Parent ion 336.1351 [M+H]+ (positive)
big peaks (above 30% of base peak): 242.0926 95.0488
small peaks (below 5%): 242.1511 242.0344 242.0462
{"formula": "C19H17N3O3", "precursor_ion": "C19H18N3O3+", "fragments": "242.0926 C13H12N3O2+; 95.0488 C6H7O+", "rdbe": "13", "class": "Benzodiazines", "groups": "alcohol; benzene ring; furan; pyrimidine", "smiles": "Cc1ccc(CNc2ncnc3ccc(-c4ccc(CO)o4)cc23)o1", "instrument": "Orbitrap ID-X", "collision_energy": "NCE 30"}
